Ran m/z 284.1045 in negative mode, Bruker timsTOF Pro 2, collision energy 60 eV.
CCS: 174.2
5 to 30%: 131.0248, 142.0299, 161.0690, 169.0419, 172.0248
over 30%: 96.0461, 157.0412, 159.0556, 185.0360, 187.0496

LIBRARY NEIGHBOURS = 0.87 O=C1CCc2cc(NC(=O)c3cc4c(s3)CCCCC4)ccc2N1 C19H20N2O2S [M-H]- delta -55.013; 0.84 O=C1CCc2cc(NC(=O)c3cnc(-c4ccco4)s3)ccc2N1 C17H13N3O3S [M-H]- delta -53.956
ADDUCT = [M-H]-
FORMULA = C15H15N3O3
FRAGMENTS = 187.0496 C10H7N2O2-, 159.0556 C9H7N2O-, 157.0412 C9H5N2O-, 142.0299 C9H4NO-, 96.0461 C5H6NO-
NAME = 2,4-dimethyl-N-(2-oxo-1,2,3,4-tetrahydroquinolin-6-yl)-1,3-oxazole-5-carboxamide
SMILES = Cc1nc(C)c(C(=O)Nc2ccc3c(c2)CCC(=O)N3)o1
